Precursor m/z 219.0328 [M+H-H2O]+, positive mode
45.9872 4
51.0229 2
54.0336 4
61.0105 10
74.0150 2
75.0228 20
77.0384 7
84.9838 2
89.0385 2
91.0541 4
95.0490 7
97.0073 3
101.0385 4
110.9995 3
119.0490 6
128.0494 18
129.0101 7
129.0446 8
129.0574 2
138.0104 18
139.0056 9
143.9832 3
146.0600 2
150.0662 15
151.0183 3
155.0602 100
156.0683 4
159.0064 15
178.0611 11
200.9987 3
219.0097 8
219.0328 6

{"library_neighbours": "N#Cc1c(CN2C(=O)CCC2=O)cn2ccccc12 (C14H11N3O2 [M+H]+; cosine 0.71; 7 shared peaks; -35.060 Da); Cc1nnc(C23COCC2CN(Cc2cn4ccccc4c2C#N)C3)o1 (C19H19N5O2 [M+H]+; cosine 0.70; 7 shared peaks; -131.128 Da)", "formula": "C11H9ClN2O2", "precursor_ion": "C11H8ClN2O+", "fragments": "156.0683 C10H8N2+, 155.0602 C10H7N2+, 110.9995 C6H4Cl+, 77.0384 C6H5+, 75.0228 C6H3+", "diagnostic_ions": "77.0384 = phenyl", "groups": "carboxylic acid, benzene ring, pyrazole, aryl chloride", "smiles": "Cc1cn(-c2ccccc2Cl)nc1C(=O)O", "instrument": "Orbitrap ID-X, MSn scans merged into one pseudo-MS2", "collision_energy": "NCE 20/40/45/60 merged"}
